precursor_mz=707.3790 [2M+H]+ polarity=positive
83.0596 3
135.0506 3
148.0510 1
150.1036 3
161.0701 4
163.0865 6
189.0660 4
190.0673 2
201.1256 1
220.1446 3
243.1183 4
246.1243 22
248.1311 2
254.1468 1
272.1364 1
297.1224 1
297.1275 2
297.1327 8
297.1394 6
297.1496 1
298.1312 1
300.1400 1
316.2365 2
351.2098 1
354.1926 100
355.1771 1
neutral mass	353.1852
formula	C19H23N5O2
fragments	354.1926 C19H24N5O2+, 246.1243 C13H16N3O2+, 189.0660 C10H9N2O2+, 163.0865 C9H11N2O+, 161.0701 C9H9N2O+
rdbe	11
smiles	Cc1ncccc1NC(=O)C1CCC(=O)N(C2CC2)C1c1nccn1C
instrument	Bruker timsTOF Pro 2
collision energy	stepped 20/40/60 eV
